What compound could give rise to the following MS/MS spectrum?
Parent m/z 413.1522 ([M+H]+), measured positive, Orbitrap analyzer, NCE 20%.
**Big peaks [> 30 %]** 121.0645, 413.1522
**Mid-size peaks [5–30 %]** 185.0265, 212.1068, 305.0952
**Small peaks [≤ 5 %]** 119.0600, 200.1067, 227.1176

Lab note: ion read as [M+H]+, so M = 413.1522 - 1.0073 = 412.1449 Da.
Accurate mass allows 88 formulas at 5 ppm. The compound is C22H24N2O4S (-1.8 ppm, 12 rings plus double bonds).
Candidate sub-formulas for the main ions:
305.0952 C15H17N2O3S+, loss of C7H8O
227.1176 C14H15N2O+, loss of C8H10O3S
212.1068 C14H14NO+, loss of C8H11NO3S
185.0265 C8H9O3S+, loss of C14H16N2O
121.0645 C8H9O+, loss of C14H16N2O3S
Structure: COc1ccc(C2c3cccn3CCN2S(=O)(=O)c2ccc(OC)c(C)c2)cc1 (C22H24N2O4S).
Mirror-image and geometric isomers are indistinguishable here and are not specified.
